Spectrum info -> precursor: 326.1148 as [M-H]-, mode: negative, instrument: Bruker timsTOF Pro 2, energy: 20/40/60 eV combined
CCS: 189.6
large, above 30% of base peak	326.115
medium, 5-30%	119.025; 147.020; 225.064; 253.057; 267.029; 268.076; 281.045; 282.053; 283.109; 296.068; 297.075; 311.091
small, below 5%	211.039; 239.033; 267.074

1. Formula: C17H17N3O4
2. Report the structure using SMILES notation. c1c(-c2noc(-c3cc(CC)[nH]c(=O)c3)n2)ccc(OC)c1OC
